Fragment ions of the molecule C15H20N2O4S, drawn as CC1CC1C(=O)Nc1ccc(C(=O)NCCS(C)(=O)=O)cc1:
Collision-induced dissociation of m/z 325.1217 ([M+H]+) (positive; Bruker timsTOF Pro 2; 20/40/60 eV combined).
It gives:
83.0490 : 12 (C5H7O+); 92.0497 : 13 (C6H6N+); 120.0451 : 100 (C7H6NO+); 202.0876 : 99 (C12H12NO2+)
Ion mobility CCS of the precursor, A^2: 185.1
